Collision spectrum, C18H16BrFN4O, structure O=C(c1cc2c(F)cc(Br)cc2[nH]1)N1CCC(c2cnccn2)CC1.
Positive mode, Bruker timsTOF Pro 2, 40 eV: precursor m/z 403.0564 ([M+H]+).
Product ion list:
abundant:
164.1189
less abundant:
147.0920 [C9H11N2+] 162.1036 239.9459 [C9H4BrFNO+]
low abundance:
119.0606 [C7H7N2+] 132.0680 [C8H8N2+] 190.0974 [C10H12N3O+] 211.9512 [C8H4BrFN+]
Ion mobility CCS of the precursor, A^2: 187.7
